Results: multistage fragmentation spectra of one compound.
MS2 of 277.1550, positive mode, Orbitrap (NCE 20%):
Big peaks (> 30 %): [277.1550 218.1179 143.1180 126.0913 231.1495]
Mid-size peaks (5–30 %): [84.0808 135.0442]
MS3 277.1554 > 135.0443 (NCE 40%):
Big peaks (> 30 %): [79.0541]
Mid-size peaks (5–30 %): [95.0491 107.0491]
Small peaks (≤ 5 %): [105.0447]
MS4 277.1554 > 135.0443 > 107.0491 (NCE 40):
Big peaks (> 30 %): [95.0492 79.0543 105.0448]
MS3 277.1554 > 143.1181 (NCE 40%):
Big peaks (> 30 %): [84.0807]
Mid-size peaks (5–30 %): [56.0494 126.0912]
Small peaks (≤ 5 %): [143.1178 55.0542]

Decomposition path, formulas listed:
C15H21N2O3+ -(C7H14N2O)-> C8H7O2+ -(CO)-> C7H7O+
C15H21N2O3+ -(C8H6O2)-> C7H15N2O+
{"adduct": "[M+H]+", "formula": "C15H20N2O3", "smiles": "CC(=O)NC1CCCN(C(C(=O)O)c2ccccc2)C1"}
